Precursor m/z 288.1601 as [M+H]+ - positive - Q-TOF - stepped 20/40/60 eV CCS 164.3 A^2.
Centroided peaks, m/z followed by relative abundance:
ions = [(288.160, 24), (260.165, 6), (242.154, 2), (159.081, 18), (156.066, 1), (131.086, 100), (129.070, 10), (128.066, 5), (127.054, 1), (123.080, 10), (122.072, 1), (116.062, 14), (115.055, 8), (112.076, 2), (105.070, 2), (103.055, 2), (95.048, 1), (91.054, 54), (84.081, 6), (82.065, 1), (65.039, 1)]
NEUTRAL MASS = 287.1521
PRECURSOR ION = C17H22NO3+
FRAGMENTS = 159.081 C11H11O+, 131.086 C10H11+, 129.070 C10H9+, 116.062 C9H8+, 91.054 C7H7+
FORMULA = C17H21NO3
RDBE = 8
GROUPS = carboxylic acid; amide; benzene ring; pyrrolidine
NAME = 3-methyl-1-[1-(2-methylphenyl)cyclopropanecarbonyl]pyrrolidine-3-carboxylic acid
SMILES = Cc1ccccc1C1(C(=O)N2CCC(C)(C(=O)O)C2)CC1
